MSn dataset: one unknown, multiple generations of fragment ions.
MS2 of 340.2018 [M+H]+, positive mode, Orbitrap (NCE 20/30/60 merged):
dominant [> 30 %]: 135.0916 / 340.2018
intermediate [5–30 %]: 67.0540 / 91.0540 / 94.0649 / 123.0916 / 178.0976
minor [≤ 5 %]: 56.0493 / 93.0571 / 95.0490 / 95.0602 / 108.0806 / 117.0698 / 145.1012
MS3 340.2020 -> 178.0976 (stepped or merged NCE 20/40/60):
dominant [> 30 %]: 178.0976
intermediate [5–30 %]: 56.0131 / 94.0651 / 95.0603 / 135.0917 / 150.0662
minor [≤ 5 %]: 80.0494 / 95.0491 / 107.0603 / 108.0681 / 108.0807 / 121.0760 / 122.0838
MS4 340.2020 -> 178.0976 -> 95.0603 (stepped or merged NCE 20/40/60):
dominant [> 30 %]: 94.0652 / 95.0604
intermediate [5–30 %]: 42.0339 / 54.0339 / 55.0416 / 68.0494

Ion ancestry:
C20H26N3O2+ -(C11H14O)-> C9H12N3O+ -(C4H5NO)-> C5H7N2+
Question: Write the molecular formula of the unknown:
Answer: C20H25N3O2
Question: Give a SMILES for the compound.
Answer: c1ccc(C2OCCCC2C(=O)NCc2cc(C3CC3)nn2C)cc1
